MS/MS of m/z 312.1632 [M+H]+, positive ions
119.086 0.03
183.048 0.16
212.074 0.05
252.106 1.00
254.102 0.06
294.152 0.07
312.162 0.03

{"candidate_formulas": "C16H25NO3S (+1.3 ppm), C11H26ClN5OS (+4.1 ppm), C13H24ClF2N3O (-5.4 ppm), C13H27Cl2N3O (+9.0 ppm), C12H21N7OS (+9.9 ppm); 25 CHNOPSFCl formulas within 10 ppm", "formula": "C16H25NO3S", "fragments": "294.152 C16H24NO2S+, 252.106 C13H18NO2S+, 212.074 C10H14NO2S+, 183.048 C9H11O2S+, 119.086 C9H11+", "neutral_losses": "H2O (water) to 294.152", "smiles": "CCCc1ccc(S(=O)(=O)N2CCCC2CC(C)O)cc1", "instrument": "Bruker timsTOF Pro 2", "collision_energy": "20 eV", "ccs": "171.0"}
